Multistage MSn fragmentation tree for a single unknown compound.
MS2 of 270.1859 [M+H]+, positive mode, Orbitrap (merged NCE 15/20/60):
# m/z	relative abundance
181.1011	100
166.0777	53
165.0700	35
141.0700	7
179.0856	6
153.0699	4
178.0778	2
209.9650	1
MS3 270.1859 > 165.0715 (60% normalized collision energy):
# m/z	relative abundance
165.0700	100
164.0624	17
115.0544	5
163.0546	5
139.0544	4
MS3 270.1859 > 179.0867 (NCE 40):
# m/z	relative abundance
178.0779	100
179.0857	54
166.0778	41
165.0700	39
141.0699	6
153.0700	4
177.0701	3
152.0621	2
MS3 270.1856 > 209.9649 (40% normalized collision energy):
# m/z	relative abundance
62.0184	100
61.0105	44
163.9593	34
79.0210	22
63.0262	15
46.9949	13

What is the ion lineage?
C18H24NO+ -(C4H13NO)-> C14H11+
1. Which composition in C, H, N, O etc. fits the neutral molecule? C18H23NO
2. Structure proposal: Cc1ccccc1C(OCCN(C)C)c1ccccc1
3. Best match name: Lopac-O-3752
